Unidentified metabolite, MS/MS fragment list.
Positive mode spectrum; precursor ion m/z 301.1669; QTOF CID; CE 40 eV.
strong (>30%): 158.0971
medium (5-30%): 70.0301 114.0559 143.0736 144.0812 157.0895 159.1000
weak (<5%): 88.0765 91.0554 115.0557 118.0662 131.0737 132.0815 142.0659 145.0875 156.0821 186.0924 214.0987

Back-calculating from [M+H]+, 301.1669 - 1.0073 yields a neutral mass of 300.1596 Da.
Candidates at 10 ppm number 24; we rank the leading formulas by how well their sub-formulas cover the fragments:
C16H20N4O2 +3.3 ppm, 86%
C9H17FN10O +8.5 ppm, 85%
C11H18F2N8 -8.7 ppm, 72%
m/z 114.0559 -> C5H8NO2+ (from C16H20N4O2); no match within C9H17FN10O.
Fragment-based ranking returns C16H20N4O2; error = +3.3 ppm, RDBE = 9.
Peak-by-peak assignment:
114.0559 C5H8NO2+, loss of C11H13N3
91.0554 C7H7+, loss of C9H14N4O2
70.0301 C3H4NO+, loss of C13H17N3O
So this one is 2-[5-methyl-1-(4-methylphenyl)-1H-1,2,3-triazol-4-yl]-1-(morpholin-4-yl)ethan-1-one, C16H20N4O2, with SMILES Cc1ccc(-n2nnc(CC(=O)N3CCOCC3)c2C)cc1.
